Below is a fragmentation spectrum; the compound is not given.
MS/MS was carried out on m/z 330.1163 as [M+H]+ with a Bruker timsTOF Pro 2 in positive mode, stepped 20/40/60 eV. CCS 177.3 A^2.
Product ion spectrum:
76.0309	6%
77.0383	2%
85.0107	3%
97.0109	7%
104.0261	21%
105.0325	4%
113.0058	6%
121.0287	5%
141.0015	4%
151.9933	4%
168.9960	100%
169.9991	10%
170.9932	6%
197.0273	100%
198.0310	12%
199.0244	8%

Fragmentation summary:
197.0273 C9H9O3S+, 168.9960 C7H5O3S+, 104.0261 C7H4O+
What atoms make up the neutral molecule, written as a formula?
C18H19NO3S
Functional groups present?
amide; sulfone; benzene ring
Structure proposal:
CCS(=O)(=O)c1ccccc1C(=O)Nc1ccc2c(c1)CCC2
Identity:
N-(2,3-dihydro-1H-inden-5-yl)-2-(ethanesulfonyl)benzamide
